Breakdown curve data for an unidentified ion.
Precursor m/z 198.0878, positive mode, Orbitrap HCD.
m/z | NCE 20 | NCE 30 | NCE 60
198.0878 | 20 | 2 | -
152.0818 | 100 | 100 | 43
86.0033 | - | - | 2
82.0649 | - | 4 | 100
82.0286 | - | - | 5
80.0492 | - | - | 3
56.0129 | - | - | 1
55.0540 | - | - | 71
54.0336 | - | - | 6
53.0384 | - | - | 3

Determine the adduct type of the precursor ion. [M+H]+. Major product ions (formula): 152.0818 C7H10N3O+, 55.0540 C4H7+. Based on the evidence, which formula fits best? C8H11N3O3. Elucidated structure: O=C(O)Cn1nc2n(c1=O)CCCC2.
